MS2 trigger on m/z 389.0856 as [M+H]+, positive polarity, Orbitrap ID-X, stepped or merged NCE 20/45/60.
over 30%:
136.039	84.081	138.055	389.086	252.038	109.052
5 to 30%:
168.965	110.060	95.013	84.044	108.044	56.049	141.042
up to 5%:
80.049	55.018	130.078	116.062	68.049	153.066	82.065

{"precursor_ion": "C19H22BrN2O2+", "formula": "C19H21BrN2O2", "smiles": "Cn1cc(C(=O)N2CCCCC2Cc2ccccc2Br)ccc1=O"}
